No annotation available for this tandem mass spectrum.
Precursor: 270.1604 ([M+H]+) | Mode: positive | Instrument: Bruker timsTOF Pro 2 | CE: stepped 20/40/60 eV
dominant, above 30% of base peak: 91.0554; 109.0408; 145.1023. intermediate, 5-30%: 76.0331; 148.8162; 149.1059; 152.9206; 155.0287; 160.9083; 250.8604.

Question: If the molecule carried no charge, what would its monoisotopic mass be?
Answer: 269.1528
Question: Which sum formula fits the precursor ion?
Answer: C16H20N3O+
Question: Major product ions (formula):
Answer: 145.1023 C11H13+; 109.0408 C5H5N2O+; 91.0554 C7H7+; 76.0331 C6H4+
Question: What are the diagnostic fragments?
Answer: 91.0554 = benzyl/tropylium
Question: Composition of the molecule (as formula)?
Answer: C16H19N3O
Question: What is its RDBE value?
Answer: 9
Question: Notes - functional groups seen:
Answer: amide; benzene ring; pyrazole
Question: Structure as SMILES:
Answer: Cc1[nH]ncc1C(=O)NCC1CCCc2ccccc21
